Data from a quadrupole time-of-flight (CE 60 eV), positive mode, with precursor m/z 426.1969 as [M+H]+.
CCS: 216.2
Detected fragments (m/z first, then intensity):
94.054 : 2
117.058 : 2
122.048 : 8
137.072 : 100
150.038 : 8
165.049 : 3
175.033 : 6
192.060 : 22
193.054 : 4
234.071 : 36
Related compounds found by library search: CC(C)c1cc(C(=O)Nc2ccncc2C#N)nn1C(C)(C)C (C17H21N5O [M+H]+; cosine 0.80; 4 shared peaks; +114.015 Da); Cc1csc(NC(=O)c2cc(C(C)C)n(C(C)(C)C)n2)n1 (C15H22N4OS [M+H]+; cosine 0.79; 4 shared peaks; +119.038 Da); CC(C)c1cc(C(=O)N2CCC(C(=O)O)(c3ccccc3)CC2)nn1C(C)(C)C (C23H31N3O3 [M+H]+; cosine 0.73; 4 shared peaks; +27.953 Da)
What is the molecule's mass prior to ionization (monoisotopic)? 425.1885
Candidate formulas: C17H30F2N3O5P (+1.2 ppm), C22H27N5O2S (+2.5 ppm), C17H30F6NO2P (-5.2 ppm); 121 CHNOPSFCl formulas within 10 ppm
Best-fit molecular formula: C22H27N5O2S
State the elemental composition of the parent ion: C22H28N5O2S+
Q: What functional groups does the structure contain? amide; benzene ring; pyrazole; thiazole
Any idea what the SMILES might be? CC(=O)Nc1ccc(-c2csc(NC(=O)c3cc(C(C)C)n(C(C)(C)C)n3)n2)cc1
